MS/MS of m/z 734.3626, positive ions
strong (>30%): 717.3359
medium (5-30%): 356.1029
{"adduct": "[M+NH4]+", "neutral_mass": "716.3282", "formula": "C36H44N8O8", "neutral_losses": "H3N (ammonia from the adduct) to 717.3359", "class": "Carboxylic acids and derivatives / Amino acids, peptides, and analogues", "groups": "lactam; phenol; benzene ring; indole; pyrrolidine", "smiles": "C1NC(=O)C2CCCN2C(=O)C(Cc2c[nH]c3ccccc23)NC(=O)CNC(=O)C(Cc2ccc(O)cc2)NC(=O)CNC(=O)C(C(C)C)NC1=O", "name": "Cyclo(glycyltryptophylprolylglycylvalylglycyltyrosyl)", "instrument": "Orbitrap ID-X", "collision_energy": "NCE 15"}
